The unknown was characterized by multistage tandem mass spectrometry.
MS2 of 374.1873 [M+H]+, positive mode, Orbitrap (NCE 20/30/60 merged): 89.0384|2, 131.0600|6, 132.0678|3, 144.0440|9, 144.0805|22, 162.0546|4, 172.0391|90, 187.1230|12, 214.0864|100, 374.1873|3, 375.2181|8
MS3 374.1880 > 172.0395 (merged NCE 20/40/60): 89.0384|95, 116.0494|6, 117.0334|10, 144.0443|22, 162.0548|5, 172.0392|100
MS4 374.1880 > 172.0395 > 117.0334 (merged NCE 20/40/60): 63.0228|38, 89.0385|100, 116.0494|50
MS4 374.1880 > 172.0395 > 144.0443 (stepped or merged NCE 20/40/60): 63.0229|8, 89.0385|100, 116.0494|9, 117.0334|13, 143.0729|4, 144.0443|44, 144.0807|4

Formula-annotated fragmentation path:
C23H24N3O2+ -(C13H18N2)-> C10H6NO2+ -(C2HNO)-> C8H5O+
C23H24N3O2+ -(C13H18N2)-> C10H6NO2+ -(CO)-> C9H6NO+
formula	C23H23N3O2
smiles	c12ccccc1c(=O)n(C(C)C)cc2C(=O)NCCc1c[nH]c2ccccc12
